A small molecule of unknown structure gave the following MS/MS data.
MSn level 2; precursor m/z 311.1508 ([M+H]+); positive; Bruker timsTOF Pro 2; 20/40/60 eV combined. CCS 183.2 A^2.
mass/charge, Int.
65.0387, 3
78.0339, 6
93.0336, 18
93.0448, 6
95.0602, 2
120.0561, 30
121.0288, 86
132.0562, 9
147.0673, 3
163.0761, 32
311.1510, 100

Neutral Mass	310.1430
Precursor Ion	C17H19N4O2+
Fragments	163.0761 C10H11O2+; 132.0562 C7H6N3+; 121.0288 C7H5O2+; 120.0561 C6H6N3+; 93.0336 C6H5O+
Formula	C17H18N4O2
Rdbe	11
Groups	amide; benzene ring; pyridine
Smiles	CCCOc1ccc(C(=O)NCc2nnc3ccccn23)cc1
